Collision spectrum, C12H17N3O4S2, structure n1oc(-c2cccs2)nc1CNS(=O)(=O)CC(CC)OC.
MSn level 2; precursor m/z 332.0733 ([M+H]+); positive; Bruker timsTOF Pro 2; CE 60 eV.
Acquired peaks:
[78.9857, 15]
[82.9956, 6]
[96.9962, 15]
[110.0062, 3]
[110.9904, 100]
[135.0143, 9]
CCS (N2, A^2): 172.5
